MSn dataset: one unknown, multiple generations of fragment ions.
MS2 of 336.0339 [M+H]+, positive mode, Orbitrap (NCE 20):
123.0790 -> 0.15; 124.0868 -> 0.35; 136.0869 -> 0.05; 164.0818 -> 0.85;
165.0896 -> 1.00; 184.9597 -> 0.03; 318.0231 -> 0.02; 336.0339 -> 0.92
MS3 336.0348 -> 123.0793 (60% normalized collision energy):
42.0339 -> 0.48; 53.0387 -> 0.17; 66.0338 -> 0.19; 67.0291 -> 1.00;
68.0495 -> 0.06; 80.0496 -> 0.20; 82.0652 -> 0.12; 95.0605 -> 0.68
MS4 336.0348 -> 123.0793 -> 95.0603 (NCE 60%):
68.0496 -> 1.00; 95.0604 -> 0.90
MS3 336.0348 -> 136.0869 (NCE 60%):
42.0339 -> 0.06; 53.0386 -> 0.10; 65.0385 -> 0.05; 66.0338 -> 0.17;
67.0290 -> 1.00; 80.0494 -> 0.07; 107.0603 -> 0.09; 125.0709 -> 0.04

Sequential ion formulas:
C14H15BrN3O2+ -(C8H6BrO2)-> C6H9N3+ -(CH2N)-> C5H7N2+
C14H15BrN3O2+ -(C7H5BrO2)-> C7H10N3+
- Formula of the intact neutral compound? C14H14BrN3O2
- Structure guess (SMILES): Cc1cc(C)nc(NC(=O)COc2ccc(Br)cc2)n1
